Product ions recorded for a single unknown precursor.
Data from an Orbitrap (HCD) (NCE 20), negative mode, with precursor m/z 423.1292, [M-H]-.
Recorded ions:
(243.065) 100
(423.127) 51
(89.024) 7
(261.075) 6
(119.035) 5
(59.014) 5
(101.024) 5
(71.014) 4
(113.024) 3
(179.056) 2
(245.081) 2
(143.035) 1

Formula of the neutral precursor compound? C20H24O10
Which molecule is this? Isorutarin
Which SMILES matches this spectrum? CC(C)(OC1OC(CO)C(O)C(O)C1O)C1Cc2cc3ccc(=O)oc3c(O)c2O1
